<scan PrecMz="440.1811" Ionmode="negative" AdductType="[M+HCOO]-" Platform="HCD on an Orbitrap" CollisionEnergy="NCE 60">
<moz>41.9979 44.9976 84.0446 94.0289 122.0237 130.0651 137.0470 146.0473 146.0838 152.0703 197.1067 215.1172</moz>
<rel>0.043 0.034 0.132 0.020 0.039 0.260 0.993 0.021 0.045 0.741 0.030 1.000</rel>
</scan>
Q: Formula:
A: C22H25N3O4
Q: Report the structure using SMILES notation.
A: COc1cc(NC(=O)Nc2ccc3c(c2)CCCN3C(=O)C2CC2)cc(OC)c1
